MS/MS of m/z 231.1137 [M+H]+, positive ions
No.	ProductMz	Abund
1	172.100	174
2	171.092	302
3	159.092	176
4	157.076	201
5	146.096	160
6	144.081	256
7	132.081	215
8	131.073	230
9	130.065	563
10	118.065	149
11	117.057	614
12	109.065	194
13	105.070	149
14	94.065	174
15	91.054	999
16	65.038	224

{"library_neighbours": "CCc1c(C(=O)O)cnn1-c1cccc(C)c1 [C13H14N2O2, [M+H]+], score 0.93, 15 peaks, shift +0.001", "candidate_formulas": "C10H15FN2O3 (-1.1 ppm), C5H16ClFN6O (+2.6 ppm), C11H19O3P (-3.3 ppm), C13H14N2O2 (+3.9 ppm); 7 CHNOPSFCl formulas within 5 ppm", "formula": "C13H14N2O2", "rdbe": "8", "groups": "carboxylic acid; benzene ring; pyrazole", "smiles": "c1cc(-n2ncc(C(=O)O)c2CC)ccc1C", "name": "5-ethyl-1-(4-methylphenyl)-1H-pyrazole-4-carboxylic acid", "instrument": "Orbitrap ID-X", "collision_energy": "60% (normalized)"}
